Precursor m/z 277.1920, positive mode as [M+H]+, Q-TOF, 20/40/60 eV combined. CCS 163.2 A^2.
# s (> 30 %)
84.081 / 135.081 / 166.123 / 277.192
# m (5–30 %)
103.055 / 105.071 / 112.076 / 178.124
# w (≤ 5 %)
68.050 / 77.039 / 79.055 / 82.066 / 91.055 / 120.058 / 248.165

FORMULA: C16H24N2O2
SMILES: COc1ccccc1CCN(C)C(=O)C1(C)CCNC1
NAME: N-[2-(2-methoxyphenyl)ethyl]-N,3-dimethylpyrrolidine-3-carboxamide
